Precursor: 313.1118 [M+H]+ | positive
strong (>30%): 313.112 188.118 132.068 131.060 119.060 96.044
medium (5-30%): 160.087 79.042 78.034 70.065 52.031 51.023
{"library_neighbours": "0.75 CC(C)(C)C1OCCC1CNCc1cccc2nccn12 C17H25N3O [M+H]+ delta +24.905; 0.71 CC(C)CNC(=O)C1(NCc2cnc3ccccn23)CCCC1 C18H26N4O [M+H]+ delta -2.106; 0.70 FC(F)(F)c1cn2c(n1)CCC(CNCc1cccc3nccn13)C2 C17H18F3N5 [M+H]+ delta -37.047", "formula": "C16H16N4OS", "precursor_ion": "C16H17N4OS+", "rdbe": "11", "smiles": "c12ccccn1c(CN(C(=O)Nc1cccs1)C1CC1)cn2", "instrument": "Orbitrap ID-X, MSn scans merged into one pseudo-MS2", "collision_energy": "NCE 20/40/45/60 merged"}
